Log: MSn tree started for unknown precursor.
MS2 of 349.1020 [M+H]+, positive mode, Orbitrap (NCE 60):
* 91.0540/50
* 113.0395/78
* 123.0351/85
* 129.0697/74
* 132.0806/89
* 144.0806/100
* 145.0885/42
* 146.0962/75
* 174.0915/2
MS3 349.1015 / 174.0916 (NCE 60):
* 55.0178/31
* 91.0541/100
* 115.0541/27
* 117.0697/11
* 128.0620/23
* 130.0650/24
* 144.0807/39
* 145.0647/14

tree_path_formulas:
C17H18FN2O3S+, minus C6H6FNO2S gives C11H12NO+
FORMULA: C17H17FN2O3S
SMILES: O=C1CCC(NS(=O)(=O)c2ccc(F)cc2)C(c2ccccc2)N1
